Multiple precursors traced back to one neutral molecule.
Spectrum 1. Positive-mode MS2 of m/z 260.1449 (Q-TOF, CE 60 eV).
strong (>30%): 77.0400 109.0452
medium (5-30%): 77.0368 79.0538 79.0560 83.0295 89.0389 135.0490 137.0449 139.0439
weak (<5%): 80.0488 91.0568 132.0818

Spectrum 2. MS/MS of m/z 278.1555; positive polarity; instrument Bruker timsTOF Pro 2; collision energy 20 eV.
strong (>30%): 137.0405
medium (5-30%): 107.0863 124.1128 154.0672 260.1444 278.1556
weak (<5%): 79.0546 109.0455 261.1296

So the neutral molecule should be 277.1482 from 260.1449 as [M+H-H2O]+; 277.1482 from 278.1555 as [M+H]+.
- Formula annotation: C16H20FNO2
- Major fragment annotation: from the [M+H-H2O]+ precursor, 139.0439 C7H6FNO+; 109.0452 C7H6F+; 89.0389 C7H5+; 79.0538 C6H7+; 77.0368 C6H5+
- Output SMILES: Cc1cc(F)ccc1C(=O)NC1C2CCC(C2)C1CO
- Known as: 4-fluoro-N-[3-(hydroxymethyl)bicyclo[2.2.1]heptan-2-yl]-2-methylbenzamide
